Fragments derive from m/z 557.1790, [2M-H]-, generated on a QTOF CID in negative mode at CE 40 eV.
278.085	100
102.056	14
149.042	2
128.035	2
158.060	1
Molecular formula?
C14H17NO3S
Annotated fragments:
278.085 C14H16NO3S-; 102.056 C4H8NO2-
Which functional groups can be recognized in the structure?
carboxylic acid; amide; thioether; benzene ring
Best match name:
4-[(3,4-dihydro-1H-2-benzothiopyran-1-yl)formamido]butanoic acid
Compound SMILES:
O=C(O)CCCNC(=O)C1SCCc2ccccc21
